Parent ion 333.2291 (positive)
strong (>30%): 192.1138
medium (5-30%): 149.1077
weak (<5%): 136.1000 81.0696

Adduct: [M+H]+
Formula: C18H28N4O2
Precursor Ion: C18H29N4O2+
Smiles: O=C(NCCc1cn2c(n1)CCCC2)N1CCOC2(CCCC2)C1
Instrument: Bruker timsTOF Pro 2
Collision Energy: 40 eV
Ccs: 186.1
